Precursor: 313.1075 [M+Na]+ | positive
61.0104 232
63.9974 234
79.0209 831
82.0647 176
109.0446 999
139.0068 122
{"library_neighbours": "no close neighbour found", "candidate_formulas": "C6H17ClF2N8O (+0.3 ppm), C14H15FN4O2 (+1.3 ppm), C8H21Cl2FN6 (-2.1 ppm), C14H23FOS2 (+2.9 ppm); 13 CHNOPSFCl formulas within 5 ppm", "formula": "C14H15FN4O2", "diagnostic_ions": "109.0446 = fluorobenzyl", "smiles": "O=C(Nc1nc(Cc2ccc(F)cc2)no1)N1CCCC1", "name": "N-{3-[(4-fluorophenyl)methyl]-1,2,4-oxadiazol-5-yl}pyrrolidine-1-carboxamide", "instrument": "Orbitrap ID-X", "collision_energy": "NCE 60"}
